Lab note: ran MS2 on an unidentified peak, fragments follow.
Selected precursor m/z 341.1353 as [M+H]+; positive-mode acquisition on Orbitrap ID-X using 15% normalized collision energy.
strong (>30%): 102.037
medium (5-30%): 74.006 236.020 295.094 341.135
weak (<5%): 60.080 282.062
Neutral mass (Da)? 340.1279
Parent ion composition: C16H25N2O2S2+
Assigned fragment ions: 295.094 C14H19N2OS2+; 236.020 C11H10NOS2+; 102.037 C4H8NS+; 74.006 C2H4NS+; 60.080 C3H10N+
Looking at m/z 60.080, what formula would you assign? C3H10N+
Characteristic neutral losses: C2H6O (ethanol) to 295.094
So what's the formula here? C16H24N2O2S2
Sum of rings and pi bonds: 6
Detected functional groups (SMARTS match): ester; aniline nitrogen; thiophene
Enter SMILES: CCOC(=O)c1c(NC(=S)N(C)CC)sc2c1C(C)CCC2
Give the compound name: ethyl 2-({[ethyl(methyl)amino]carbothioyl}amino)-4-methyl-4,5,6,7-tetrahydro-1-benzothiophene-3-carboxylate
